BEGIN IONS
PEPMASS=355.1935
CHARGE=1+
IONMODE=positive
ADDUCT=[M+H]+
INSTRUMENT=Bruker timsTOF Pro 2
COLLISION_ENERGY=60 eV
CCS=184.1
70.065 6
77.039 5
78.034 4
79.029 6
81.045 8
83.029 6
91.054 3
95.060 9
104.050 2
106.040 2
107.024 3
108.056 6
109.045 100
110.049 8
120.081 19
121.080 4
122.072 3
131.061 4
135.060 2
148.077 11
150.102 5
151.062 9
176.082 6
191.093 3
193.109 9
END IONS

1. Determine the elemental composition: C20H23FN4O
2. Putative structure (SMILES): O=C(NC1CCC(c2ccc(F)cc2)C1)c1ccc(N2CCCC2)nn1
